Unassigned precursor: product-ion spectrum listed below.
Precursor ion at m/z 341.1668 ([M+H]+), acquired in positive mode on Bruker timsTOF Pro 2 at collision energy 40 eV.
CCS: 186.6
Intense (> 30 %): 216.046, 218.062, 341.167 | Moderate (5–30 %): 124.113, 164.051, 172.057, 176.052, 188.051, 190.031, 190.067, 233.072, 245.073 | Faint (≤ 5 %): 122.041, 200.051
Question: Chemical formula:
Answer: C20H21FN2O2
Question: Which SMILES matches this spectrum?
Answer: O=C(c1ccc(=O)n(-c2ccc(F)cc2)c1)N1CCC2CCCCC21
